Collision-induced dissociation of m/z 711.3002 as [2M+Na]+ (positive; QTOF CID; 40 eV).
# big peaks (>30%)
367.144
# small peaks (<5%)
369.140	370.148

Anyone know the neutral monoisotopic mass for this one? 344.1558. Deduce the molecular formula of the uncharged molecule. C19H24N2O2S. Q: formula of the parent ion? C38H48N4NaO4S2+.
